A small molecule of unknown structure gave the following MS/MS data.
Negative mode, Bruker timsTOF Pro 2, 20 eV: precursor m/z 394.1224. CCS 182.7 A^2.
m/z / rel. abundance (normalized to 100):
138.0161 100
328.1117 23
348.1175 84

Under [M+HCOO]-, neutral M equals 394.1224 - 44.9982 = 349.1242 Da.
Formula: C17H17F2N3O3, +1.1 ppm, RDBE 10 (one of 77 candidates at 10 ppm).
Peak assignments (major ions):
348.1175 C17H16F2N3O3-, loss of formic acid from the adduct (CH2O2)
138.0161 C7H2F2N-, loss of C11H16N2O5
Suggested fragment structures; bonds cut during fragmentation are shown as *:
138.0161 *c1c(F)cc(C#N)cc1F
The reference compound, CNC(=O)C12CCOCC1CN(C(=O)c1c(F)cc(C#N)cc1F)C2, has the formula C17H17F2N3O3.
